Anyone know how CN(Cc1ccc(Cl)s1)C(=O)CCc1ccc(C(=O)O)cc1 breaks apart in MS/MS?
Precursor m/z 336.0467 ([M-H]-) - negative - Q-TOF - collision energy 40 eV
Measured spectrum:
strong (>30%): 92.9807 [C5HS-] 162.0930 [C10H12NO-]
medium (5-30%): 131.0503 [C9H7O-]
weak (<5%): 124.0219 [C6H6NS-] 159.9990 [C6H7ClNS-] 164.0172 [C8H6NOS-]
Collision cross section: 181.5
